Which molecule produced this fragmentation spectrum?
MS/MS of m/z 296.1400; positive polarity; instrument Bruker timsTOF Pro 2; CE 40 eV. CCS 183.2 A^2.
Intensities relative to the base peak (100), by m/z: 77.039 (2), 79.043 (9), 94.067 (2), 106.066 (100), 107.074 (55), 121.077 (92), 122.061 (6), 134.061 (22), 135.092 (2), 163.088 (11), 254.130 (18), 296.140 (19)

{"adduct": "[M+H]+", "precursor_ion": "C17H18N3O2+", "formula": "C17H17N3O2", "smiles": "CC(C(=O)Nc1ccc2c(c1)NC(=O)CC2)c1cccnc1"}
